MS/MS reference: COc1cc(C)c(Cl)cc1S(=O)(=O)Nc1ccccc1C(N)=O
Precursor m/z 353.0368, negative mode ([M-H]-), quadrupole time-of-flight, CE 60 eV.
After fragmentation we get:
{92.0509|19 "C6H6N-";117.0463|65 "C7H5N2-";194.0611|100;214.0418|10;219.0569|10;230.0380|86;255.0330|11;293.9993|12 "C13H9ClNO3S-"}
